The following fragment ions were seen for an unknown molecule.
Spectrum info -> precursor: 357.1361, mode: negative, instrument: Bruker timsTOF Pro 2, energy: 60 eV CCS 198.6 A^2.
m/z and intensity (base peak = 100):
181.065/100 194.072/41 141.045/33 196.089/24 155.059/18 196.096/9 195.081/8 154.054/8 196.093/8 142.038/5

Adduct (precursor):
[M-H]-
MolecularFormula:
C21H18N4O2
Structure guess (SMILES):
Cc1ccc(-c2cc(C(=O)Nc3cccc(-c4nccn4C)c3)on2)cc1
Annotated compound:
N-[3-(1-methyl-1H-imidazol-2-yl)phenyl]-3-(4-methylphenyl)-1,2-oxazole-5-carboxamide
